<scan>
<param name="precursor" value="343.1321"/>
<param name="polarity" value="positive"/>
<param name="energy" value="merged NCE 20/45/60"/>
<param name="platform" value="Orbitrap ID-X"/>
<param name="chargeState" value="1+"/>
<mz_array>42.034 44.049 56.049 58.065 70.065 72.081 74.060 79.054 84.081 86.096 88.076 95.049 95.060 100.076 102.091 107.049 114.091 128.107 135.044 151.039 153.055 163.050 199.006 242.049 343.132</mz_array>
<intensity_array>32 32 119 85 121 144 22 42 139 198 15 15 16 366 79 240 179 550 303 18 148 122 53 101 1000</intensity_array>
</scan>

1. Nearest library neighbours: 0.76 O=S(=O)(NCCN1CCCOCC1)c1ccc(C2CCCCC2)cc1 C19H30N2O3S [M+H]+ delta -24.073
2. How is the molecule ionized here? [M+H]+
3. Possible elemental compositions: C15H22N2O5S (-0.3 ppm), C16H23FN2OS2 (+3.6 ppm), C13H19ClF4N4 (+4.1 ppm), C10H17F3N6O4 (-4.4 ppm); 38 CHNOPSFCl formulas within 5 ppm
4. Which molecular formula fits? C15H22N2O5S
5. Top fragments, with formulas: 135.044 C8H7O2+, 128.107 C7H14NO+, 114.091 C6H12NO+, 107.049 C7H7O+, 100.076 C5H10NO+, 86.096 C5H12N+, 84.081 C5H10N+, 72.081 C4H10N+
6. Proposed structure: O=S(=O)(NCCN1CCCOCC1)c1ccc(C(=O)O)cc1C
7. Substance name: 3-methyl-4-{[2-(1,4-oxazepan-4-yl)ethyl]sulfamoyl}benzoic acid
